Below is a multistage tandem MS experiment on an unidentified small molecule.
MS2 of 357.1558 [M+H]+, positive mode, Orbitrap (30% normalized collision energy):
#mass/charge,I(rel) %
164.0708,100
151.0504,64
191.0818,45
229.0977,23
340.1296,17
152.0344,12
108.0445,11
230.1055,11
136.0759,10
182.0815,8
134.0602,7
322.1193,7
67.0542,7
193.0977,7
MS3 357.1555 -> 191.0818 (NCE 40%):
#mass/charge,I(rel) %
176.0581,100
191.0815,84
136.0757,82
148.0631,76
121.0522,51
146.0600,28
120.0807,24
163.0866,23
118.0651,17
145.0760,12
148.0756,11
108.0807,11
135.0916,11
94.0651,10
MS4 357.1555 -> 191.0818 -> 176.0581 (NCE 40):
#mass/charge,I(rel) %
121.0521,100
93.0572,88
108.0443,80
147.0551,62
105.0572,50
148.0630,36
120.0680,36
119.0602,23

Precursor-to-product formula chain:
C18H21N4O4+ -(C8H10N2O2)-> C10H11N2O2+ -(CH3)-> C9H8N2O2+
Composition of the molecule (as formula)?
C18H20N4O4
Which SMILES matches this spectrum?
CC(C)c1cc(C(=O)N2CC3CC2C3c2ocnc2C(N)=O)cc(=O)[nH]1
